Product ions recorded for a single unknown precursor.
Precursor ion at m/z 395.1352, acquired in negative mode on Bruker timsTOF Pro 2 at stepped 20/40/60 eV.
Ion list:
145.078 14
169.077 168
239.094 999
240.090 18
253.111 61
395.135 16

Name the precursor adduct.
[M-H]-
Molecule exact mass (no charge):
396.1409
Formula:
C18H19F3N4O3
Functional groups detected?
alcohol; benzene ring; pyrazole; pyrimidine; trifluoromethyl
Putative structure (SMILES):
Cc1cc(C)cc(-n2ncc3c(=O)n(CC(O)COCC(F)(F)F)cnc32)c1
Can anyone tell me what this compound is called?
1-(3,5-dimethylphenyl)-5-[2-hydroxy-3-(2,2,2-trifluoroethoxy)propyl]-1H,4H,5H-pyrazolo[3,4-d]pyrimidin-4-one
